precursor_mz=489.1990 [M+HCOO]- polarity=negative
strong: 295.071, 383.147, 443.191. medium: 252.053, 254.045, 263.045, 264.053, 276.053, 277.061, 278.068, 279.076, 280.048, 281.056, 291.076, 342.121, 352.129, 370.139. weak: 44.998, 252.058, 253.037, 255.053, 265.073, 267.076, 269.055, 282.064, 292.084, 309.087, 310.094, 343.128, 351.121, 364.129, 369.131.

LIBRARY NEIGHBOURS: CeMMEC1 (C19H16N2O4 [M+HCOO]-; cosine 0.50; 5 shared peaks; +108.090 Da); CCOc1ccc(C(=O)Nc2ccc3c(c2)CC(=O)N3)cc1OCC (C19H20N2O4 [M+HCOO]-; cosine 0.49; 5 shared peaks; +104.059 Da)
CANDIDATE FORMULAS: C22H28N4O6 (-0.2 ppm), C31H25FN2 (+1.4 ppm), C17H29ClF4N6O (-4.4 ppm); 77 CHNOPSFCl formulas within 5 ppm
FORMULA: C22H28N4O6
FRAGMENTS: 443.191 C22H27N4O6-; 370.139 C19H20N3O5-; 352.129 C19H18N3O4-; 295.071 C16H11N2O4-; 291.076 C17H11N2O3-; 279.076 C16H11N2O3-; 277.061 C16H9N2O3-; 263.045 C15H7N2O3-
CLASS: Benzenoids > Anthracenes > Anthraquinones
SMILES: O=C1c2c(O)ccc(O)c2C(=O)c2c(NCCNCCO)ccc(NCCNCCO)c21
NAME: mitoxantrone
INSTRUMENT: Orbitrap ID-X, MSn scans merged into one pseudo-MS2
COLLISION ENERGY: stepped or merged NCE 15/20/40/60
